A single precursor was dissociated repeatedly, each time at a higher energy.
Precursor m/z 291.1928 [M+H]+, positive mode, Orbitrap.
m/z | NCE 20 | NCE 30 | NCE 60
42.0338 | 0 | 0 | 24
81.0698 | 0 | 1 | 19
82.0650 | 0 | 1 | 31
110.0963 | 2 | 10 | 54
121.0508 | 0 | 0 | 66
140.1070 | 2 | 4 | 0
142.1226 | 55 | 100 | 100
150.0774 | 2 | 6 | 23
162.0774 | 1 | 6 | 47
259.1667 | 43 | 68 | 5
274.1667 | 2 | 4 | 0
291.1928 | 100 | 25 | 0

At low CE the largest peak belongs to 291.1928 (C14H23N6O+); by high CE, 142.1226 (C8H16NO+) is largest.
- Which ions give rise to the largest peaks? 259.1667 C13H19N6+, 162.0774 C7H8N5+, 150.0774 C6H8N5+, 142.1226 C8H16NO+, 121.0508 C5H5N4+, 110.0963 C7H12N+, 82.0650 C5H8N+, 81.0698 C6H9+
- Formula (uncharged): C14H22N6O
- Structure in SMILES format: n1ccn2c(C)nnc2c1NCC1(COC)CCNCC1
